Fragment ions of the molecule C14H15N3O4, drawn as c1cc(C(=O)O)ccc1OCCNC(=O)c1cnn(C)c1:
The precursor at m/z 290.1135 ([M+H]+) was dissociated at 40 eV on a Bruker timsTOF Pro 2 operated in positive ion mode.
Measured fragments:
strong (>30%): 109.0398 [C5H5N2O+]
medium (5-30%): 121.0284 [C7H5O2+] 152.0823 [C7H10N3O+]
